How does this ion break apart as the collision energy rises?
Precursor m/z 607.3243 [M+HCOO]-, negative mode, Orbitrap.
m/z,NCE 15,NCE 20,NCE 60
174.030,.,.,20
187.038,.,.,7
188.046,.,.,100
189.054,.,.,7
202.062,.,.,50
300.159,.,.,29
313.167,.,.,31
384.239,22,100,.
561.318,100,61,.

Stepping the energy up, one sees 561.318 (C31H41N6O4-) lose its lead to 188.046 (C9H6N3O2-).
- Assign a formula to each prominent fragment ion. 561.318 C31H41N6O4-, 313.167 C17H21N4O2-, 202.062 C10H8N3O2-, 188.046 C9H6N3O2-
- Assigned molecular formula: C31H42N6O4
- Predicted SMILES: COc1cc2c(N3CCN(C(=O)Nc4ccc(OC(C)C)cc4)CC3)ncnc2cc1OCCCN1CCCCC1
- What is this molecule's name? Tandutinib
